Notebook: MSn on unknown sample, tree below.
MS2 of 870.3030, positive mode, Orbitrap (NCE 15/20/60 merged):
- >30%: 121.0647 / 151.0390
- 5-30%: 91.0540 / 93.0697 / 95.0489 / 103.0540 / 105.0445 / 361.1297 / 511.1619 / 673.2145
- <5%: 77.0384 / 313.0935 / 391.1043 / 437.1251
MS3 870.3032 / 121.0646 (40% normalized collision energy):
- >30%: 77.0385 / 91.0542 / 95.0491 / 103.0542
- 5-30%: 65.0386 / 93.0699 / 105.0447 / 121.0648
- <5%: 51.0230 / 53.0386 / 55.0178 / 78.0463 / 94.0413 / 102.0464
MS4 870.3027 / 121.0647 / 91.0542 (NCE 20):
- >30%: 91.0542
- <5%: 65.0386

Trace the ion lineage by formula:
C39H52NO21+, minus C31H43NO20 gives C8H9O+, minus CH2O gives C7H7+
How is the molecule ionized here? [M+NH4]+
Elemental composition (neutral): C39H48O21
Compound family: Phenylpropanoids and polyketides > Tannins > Hydrolyzable tannins
Structure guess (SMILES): COC(=O)C1=COC(OC2OC(CO)C(O)C(O)C2O)C(=CCOC(=O)c2ccc(OC3OC(CO)C(O)C(O)C3O)c(OC)c2)C1CC(=O)OCCc1ccc(O)cc1
